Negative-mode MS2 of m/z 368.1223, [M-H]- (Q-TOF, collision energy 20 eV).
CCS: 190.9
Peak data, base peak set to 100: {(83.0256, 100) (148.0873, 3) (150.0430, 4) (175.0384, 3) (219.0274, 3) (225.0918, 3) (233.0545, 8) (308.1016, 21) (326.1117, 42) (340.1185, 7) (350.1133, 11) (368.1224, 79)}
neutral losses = H2O (water) to 350.1133
formula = C17H18F3N3O3
smiles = Cc1nc(C2(NC(=O)c3ccc(OCC(F)(F)F)cc3)CCCC2)no1
